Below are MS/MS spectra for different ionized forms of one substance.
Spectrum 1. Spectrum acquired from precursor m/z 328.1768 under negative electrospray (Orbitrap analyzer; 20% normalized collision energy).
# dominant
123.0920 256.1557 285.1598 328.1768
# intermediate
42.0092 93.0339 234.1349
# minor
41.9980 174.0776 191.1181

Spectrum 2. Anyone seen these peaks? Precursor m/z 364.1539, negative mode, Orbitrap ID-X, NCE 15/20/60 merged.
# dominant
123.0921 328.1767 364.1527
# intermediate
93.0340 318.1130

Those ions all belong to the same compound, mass 329.1841 from 328.1768 as [M-H]-, 329.1845 from 364.1539 as [M+Cl]-.
1. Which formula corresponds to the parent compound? C17H23N5O2
2. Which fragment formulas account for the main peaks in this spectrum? from the [M-H]- precursor, 256.1557 C14H18N5-, 234.1349 C11H16N5O-, 93.0339 C6H5O-
3. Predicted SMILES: CC(Oc1ccccc1)C(=O)NCc1nnnn1C1CCCCC1
